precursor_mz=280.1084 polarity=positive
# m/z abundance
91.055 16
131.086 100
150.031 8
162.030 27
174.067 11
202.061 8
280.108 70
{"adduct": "[M+H-NH3]+", "formula": "C16H16N4O2", "precursor_ion": "C16H14N3O2+", "diagnostic_ions": "91.055 = benzyl/tropylium", "name": "3-(3-phenylpyrrolidine-1-carbonyl)pyrazine-2-carboxamide", "smiles": "NC(=O)c1nccnc1C(=O)N1CCC(c2ccccc2)C1", "instrument": "Bruker timsTOF Pro 2", "collision_energy": "20 eV", "ccs": "162.5"}
